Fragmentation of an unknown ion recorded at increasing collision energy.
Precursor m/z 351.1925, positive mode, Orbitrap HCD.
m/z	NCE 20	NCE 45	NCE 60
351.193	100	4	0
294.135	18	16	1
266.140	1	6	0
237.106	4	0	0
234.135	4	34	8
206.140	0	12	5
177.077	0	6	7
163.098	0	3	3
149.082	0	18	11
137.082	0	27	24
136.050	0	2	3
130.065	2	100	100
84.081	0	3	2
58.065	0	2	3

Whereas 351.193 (C19H23N6O+) is the most intense fragment under gentle conditions, 130.065 (C9H8N+) prevails under harsh ones.
ADDUCT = [M+H]+
FRAGMENTS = 294.135 C16H16N5O+; 234.135 C11H16N5O+; 206.140 C10H16N5+; 149.082 C7H9N4+; 137.082 C6H9N4+; 130.065 C9H8N+
FORMULA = C19H22N6O
SMILES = CN1CCN(c2cc(NC(=O)Cn3ccc4ccccc43)ncn2)CC1
